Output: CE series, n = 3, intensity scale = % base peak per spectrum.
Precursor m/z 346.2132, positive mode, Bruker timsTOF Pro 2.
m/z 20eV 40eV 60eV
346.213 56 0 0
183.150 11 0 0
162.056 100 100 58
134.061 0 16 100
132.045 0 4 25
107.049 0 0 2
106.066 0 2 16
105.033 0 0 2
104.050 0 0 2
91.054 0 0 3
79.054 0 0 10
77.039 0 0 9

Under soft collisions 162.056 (C9H8NO2+) leads; under hard collisions 134.061 (C8H8NO+) leads.
{"adduct": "[M+H]+", "fragments": "183.150 C10H19N2O+, 162.056 C9H8NO2+, 134.061 C8H8NO+, 132.045 C8H6NO+, 106.066 C7H8N+", "formula": "C19H27N3O3", "smiles": "CC1CN(C2CCOCC2)CCN1Cc1ccc2c(c1)NC(=O)CO2"}
